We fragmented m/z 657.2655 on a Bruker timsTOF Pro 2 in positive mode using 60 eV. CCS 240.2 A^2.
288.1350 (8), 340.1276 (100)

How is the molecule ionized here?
[2M+Na]+
What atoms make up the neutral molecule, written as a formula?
C16H19N3O4
Can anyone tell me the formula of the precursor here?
C32H38N6NaO8+
For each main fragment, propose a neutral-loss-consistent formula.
340.1276 C16H19N3NaO4+; 288.1350 C15H18N3O3+
Connectivity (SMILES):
COCC1COCCN1C(=O)Cn1ncc2ccccc2c1=O
